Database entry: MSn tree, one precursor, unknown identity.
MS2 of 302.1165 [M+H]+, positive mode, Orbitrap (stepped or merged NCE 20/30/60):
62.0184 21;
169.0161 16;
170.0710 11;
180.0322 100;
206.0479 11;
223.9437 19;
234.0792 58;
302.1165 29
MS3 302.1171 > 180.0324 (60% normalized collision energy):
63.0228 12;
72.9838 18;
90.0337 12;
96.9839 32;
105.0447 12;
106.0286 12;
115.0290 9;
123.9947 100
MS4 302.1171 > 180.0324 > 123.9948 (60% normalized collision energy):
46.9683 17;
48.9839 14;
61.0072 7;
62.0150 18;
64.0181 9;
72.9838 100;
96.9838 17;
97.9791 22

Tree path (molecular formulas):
C15H17ClN5+ -(C7H10N2)-> C8H7ClN3+ -(C2H4N2)-> C6H3ClN+
formula	C15H16ClN5
smiles	Cc1nc(N2CCC(n3ccnc3)CC2)c(Cl)cc1C#N
